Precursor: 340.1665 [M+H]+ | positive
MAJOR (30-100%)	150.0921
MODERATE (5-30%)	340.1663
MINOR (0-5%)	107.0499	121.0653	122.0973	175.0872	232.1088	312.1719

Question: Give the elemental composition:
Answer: C19H21N3O3
Question: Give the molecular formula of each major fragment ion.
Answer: 150.0921 C9H12NO+; 121.0653 C8H9O+; 107.0499 C7H7O+
Question: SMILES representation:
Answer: COc1cc(-c2noc(CN3CCCc4occc4C3)n2)ccc1C
Question: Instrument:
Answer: Bruker timsTOF Pro 2
Question: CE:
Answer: 20 eV
Question: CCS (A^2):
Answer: 189.6
